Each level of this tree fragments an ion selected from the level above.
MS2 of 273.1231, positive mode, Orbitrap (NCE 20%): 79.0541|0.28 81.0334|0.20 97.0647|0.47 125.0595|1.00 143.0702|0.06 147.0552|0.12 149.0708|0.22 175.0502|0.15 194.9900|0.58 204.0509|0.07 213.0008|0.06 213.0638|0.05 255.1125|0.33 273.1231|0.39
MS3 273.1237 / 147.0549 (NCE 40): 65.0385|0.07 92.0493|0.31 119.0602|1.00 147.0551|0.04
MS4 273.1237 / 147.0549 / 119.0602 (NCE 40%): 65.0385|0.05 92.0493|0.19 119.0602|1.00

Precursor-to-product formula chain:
C15H17N2O3+, minus C7H10O2 gives C8H7N2O+, minus CO gives C7H7N2+
{"adduct": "[M+H]+", "formula": "C15H16N2O3", "smiles": "O=C1CN(C(=O)C2CC3CCC2O3)c2ccccc2N1"}
